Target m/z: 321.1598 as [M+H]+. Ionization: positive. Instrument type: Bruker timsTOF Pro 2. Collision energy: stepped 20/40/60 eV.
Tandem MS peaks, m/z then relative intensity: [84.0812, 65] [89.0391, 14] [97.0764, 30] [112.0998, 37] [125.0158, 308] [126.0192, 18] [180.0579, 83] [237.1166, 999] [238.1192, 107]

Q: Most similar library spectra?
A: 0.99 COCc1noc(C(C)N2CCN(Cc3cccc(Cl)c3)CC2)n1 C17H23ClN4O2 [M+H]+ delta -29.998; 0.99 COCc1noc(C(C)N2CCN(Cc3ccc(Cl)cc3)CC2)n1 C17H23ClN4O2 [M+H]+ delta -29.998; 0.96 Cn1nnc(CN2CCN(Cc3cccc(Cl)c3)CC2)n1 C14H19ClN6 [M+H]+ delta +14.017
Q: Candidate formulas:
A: C15H21ClN6 (+2.8 ppm), C12H25ClN6S (-7.7 ppm), C15H26FO4P (-8.6 ppm), C16H26ClFO3 (-9.1 ppm); 35 CHNOPSFCl formulas within 10 ppm
Q: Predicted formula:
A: C15H21ClN6
Q: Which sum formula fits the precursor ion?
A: C15H22ClN6+
Q: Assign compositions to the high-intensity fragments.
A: 237.1166 C13H18ClN2+; 180.0579 C10H11ClN+; 125.0158 C7H6Cl+; 112.0998 C6H12N2+; 84.0812 C5H10N+
Q: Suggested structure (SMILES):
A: N1(C(C)c2nnnn2C)CCN(Cc2cccc(Cl)c2)CC1
